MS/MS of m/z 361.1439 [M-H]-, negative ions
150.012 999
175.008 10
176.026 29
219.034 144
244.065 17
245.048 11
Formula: C18H23ClN4O2
Groups: amide; urea; benzene ring; indole; piperazine; aryl chloride
Smiles: c1(Cl)ccc2[nH]c(C(=O)N3CCN(C(=O)N(CC)CC)CC3)cc2c1
Instrument: Bruker timsTOF Pro 2
Collision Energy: 40 eV
Ccs: 194.8
